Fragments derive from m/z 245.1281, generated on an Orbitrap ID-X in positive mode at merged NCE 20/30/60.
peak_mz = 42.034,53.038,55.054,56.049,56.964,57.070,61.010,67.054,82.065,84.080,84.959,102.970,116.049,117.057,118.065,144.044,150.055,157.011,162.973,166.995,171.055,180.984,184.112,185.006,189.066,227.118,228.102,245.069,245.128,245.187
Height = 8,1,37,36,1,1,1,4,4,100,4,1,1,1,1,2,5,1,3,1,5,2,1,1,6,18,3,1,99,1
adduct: [M+H]+
neutral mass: 244.1212
candidate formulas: C14H16N2O2 (-1.5 ppm), C9H17ClN6 (+2.1 ppm), C7H13FN8O (+4.9 ppm); 7 CHNOPSFCl formulas within 5 ppm
formula: C14H16N2O2
smiles: N1CCC(c2c[nH]c3ccc(C(=O)O)cc23)CC1
